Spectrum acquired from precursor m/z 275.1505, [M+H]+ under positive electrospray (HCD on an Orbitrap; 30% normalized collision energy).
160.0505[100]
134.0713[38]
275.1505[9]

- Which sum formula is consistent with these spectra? C14H18N4O2
- Report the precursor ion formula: C14H19N4O2+
- Main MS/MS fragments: 160.0505 C8H6N3O+; 134.0713 C7H8N3+
- 2D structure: CC1(NC(=O)Nc2ccn3ccnc3c2)CCCOC1
